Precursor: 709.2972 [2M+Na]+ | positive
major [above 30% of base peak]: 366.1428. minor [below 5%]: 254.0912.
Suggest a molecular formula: C18H21N3O4
Putative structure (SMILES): O=C(CC1CCCO1)Nc1ccc(OCc2noc(C3CC3)n2)cc1
Which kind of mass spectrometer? Bruker timsTOF Pro 2
Energy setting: 40 eV
Collision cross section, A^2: 258.1
